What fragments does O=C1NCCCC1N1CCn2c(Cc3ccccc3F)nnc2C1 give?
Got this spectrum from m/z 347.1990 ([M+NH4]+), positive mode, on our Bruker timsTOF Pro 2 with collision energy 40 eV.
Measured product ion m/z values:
productMz = { 347.1979,287.1756,240.1232,232.1334,196.1213,172.1120,170.0827,142.0870,91.0542,71.0492 };
y = { 4,11,6,16,2,3,4,3,100,3 };
